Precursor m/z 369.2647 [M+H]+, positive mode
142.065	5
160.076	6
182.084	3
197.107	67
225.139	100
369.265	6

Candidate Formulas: C22H32N4O (-0.5 ppm), C14H34ClFN8 (-1.3 ppm), C19H38F2O2S (+3.7 ppm); 11 CHNOPSFCl formulas within 5 ppm
Formula: C22H32N4O
Precursor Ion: C22H33N4O+
Smiles: OC(CNCc1cc2ccccc2nc1N1CCCCC1)CN1CCCC1
Instrument: Orbitrap ID-X
Collision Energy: NCE 20/30/60 merged
